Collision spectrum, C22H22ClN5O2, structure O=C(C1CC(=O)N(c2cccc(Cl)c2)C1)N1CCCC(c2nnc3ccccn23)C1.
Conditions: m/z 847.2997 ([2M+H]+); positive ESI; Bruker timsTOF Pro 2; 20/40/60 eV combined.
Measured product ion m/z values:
strong (>30%): 424.154
medium (5-30%): 285.134
